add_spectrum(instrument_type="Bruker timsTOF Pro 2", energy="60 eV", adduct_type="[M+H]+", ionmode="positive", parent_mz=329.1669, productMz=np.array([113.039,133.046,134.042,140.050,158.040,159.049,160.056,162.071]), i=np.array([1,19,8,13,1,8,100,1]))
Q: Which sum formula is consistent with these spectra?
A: C19H21FN2O2
Q: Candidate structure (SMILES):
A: O=C(O)C1CC2CCCCC2N1Cc1cc(F)cc2cccnc12
